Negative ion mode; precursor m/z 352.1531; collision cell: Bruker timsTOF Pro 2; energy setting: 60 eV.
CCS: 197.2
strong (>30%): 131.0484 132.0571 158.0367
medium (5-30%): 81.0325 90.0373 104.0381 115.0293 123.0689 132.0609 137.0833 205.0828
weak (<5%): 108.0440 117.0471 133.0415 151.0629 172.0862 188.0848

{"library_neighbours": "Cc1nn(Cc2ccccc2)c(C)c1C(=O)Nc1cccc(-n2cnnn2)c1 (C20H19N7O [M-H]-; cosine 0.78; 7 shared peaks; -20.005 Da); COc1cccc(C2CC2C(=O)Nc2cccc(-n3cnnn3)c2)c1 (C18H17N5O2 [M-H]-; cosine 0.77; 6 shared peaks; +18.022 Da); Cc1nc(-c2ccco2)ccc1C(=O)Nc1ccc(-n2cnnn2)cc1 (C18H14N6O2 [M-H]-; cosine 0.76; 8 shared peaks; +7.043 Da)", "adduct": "[M-H]-", "candidate_formulas": "C17H19N7O2 (+1.0 ppm), C17H27N3OS2 (+2.3 ppm), C13H24F5NO4 (-6.2 ppm); 52 CHNOPSFCl formulas within 10 ppm", "formula": "C17H19N7O2", "smiles": "CCC(=O)Nc1cccc(-c2noc(C3Cn4cnnc4CN3C)n2)c1"}
